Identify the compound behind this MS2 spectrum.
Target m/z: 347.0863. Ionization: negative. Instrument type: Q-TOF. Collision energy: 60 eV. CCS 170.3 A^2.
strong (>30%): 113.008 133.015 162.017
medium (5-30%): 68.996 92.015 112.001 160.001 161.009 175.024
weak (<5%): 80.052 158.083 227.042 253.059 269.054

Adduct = [M-H]-
Formula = C14H15F3N2O5
Smiles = c1(C(F)(F)F)ccc(C(=O)N2CCCC2(COC)C(=O)O)c(=O)[nH]1
Name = 2-(methoxymethyl)-1-[2-oxo-6-(trifluoromethyl)-1,2-dihydropyridine-3-carbonyl]pyrrolidine-2-carboxylic acid
